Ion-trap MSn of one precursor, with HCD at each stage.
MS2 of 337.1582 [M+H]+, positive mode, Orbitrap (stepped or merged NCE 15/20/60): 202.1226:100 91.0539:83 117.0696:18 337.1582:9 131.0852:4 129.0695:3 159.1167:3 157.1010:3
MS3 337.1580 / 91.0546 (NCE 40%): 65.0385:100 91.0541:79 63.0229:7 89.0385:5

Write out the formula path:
C17H25N2O3S+, minus C10H18N2O3S gives C7H7+
{"formula": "C17H24N2O3S", "name": "4-benzyl-N-(1,1-dioxo-1lambda6-thiolan-3-yl)piperidine-1-carboxamide", "smiles": "O=C(NC1CCS(=O)(=O)C1)N1CCC(Cc2ccccc2)CC1"}
